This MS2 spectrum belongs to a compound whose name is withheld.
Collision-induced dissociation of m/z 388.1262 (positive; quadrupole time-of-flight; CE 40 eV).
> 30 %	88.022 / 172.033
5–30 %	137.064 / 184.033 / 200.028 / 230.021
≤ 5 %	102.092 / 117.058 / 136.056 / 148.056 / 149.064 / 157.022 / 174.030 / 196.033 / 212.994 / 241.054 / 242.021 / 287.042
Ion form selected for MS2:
[M+H]+
So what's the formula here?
C17H23ClFN3O2S
Structure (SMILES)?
CC1CN(C(CNC(=O)C2CSCN2)c2c(F)cccc2Cl)CCO1
Structure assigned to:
N-[2-(2-chloro-6-fluorophenyl)-2-(2-methylmorpholin-4-yl)ethyl]-1,3-thiazolidine-4-carboxamide
